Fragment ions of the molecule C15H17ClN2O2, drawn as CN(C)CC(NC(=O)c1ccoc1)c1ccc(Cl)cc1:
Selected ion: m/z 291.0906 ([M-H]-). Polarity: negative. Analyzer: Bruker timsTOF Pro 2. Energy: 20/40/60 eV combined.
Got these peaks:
质荷比	相对强度	归属
233.025	1000	C12H8ClNO2-
246.033	388	C13H9ClNO2-
291.091	374	C15H16ClN2O2-
218.037	66	C12H9ClNO-
CCS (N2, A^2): 171.3
